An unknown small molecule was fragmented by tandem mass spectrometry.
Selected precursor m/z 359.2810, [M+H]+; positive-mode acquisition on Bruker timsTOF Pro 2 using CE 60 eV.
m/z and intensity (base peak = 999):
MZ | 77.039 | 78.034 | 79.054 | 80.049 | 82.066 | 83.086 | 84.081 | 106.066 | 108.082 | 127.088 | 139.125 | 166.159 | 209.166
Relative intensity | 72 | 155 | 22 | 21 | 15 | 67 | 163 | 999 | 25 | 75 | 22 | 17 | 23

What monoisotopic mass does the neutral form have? 358.2733
What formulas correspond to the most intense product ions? 127.088 C6H11N2O+; 106.066 C7H8N+; 84.081 C5H10N+; 83.086 C6H11+; 78.034 C5H4N+; 77.039 C6H5+
m/z 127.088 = C6H11N2O+
Which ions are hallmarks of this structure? 84.081 = tetrahydropyridinium (piperidine type)
Write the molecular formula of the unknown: C21H34N4O
Functional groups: tertiary amine; urea; pyridine; piperidine
Any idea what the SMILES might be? CCN(C(=O)NC1CCN(C2CCCCC2)CC1)C(C)c1cccnc1
Compound: 1-(1-cyclohexylpiperidin-4-yl)-3-ethyl-3-[1-(pyridin-3-yl)ethyl]urea
